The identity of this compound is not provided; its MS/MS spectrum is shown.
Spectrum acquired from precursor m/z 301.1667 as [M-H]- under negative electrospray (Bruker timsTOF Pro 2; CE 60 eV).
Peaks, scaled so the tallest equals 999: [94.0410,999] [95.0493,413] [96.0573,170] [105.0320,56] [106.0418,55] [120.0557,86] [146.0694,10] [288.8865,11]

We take [M-H]-, so the intact neutral weighs 301.1667 + 1.0073 = 302.1740 Da.
10 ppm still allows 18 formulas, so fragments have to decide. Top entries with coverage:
C16H22N4O2 -1.0 ppm, 99%
C11H23ClN8 +1.8 ppm, 99%
C12H18N10 +7.9 ppm, 99%
Peak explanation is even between C16H22N4O2 and C12H18N10. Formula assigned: C16H22N4O2 (-1.0 ppm, RDBE 8).
Here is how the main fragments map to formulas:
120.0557 C6H6N3-, loss of C10H15NO2
106.0418 C5H4N3-, loss of C11H17NO2
96.0573 C4H6N3-, loss of C12H15NO2
94.0410 C4H4N3-, loss of C12H17NO2
Formula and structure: C16H22N4O2; CCOc1cc(C(=O)NCC(C)c2nncn2C)ccc1C
